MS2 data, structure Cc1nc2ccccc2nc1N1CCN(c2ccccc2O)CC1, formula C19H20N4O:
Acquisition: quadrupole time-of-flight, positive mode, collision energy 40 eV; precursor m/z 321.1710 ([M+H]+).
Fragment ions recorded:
Dominant (above 30% of base peak): m/z 186.1031
Intermediate (5-30%): m/z 136.0765,143.0610,159.0924,212.1190
Minor (below 5%): m/z 91.0550,92.0499,118.0656,120.0448,184.0878
Ion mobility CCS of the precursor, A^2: 175.1
